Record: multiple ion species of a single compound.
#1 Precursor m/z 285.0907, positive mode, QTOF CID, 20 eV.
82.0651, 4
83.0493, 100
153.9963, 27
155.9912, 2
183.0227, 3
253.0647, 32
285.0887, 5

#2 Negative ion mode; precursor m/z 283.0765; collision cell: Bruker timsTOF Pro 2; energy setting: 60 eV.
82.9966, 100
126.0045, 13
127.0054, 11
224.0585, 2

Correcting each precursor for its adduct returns 284.0834 from 285.0907 as [M+H]+, 284.0838 from 283.0765 as [M-H]-.
1. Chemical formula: C12H16N2O4S
2. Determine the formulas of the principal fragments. from the [M+H]+ precursor, 253.0647 C11H13N2O3S+; 153.9963 C6H4NO2S+; 83.0493 C5H7O+; 82.0651 C5H8N+
3. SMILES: NC(=O)c1csc(C(=O)NCC2(OC)CCOC2)c1
